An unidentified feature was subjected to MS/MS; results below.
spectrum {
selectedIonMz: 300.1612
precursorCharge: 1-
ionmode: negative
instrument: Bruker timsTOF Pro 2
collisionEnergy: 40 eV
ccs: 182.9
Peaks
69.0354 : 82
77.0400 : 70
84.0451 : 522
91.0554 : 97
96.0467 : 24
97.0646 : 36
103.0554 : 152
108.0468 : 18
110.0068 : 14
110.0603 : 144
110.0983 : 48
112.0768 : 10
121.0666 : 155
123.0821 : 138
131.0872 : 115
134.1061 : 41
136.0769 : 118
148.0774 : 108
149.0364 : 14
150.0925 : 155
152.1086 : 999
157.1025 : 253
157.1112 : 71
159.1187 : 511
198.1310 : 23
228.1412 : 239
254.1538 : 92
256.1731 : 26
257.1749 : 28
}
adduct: [M-H]-
formula: C18H23NO3
name: 3-(1-cyclopropanecarbonylpiperidin-4-yl)-3-phenylpropanoic acid
smiles: O=C(O)CC(c1ccccc1)C1CCN(C(=O)C2CC2)CC1
